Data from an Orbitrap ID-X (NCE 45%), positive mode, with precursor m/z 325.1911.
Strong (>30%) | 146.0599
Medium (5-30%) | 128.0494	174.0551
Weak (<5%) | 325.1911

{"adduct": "[M+H]+", "formula": "C20H24N2O2", "rdbe": "10", "groups": "amide, benzene ring, pyridine, piperidine", "smiles": "C1CN(C(=O)c2nccc3ccccc23)CCC1C1CCOCC1"}
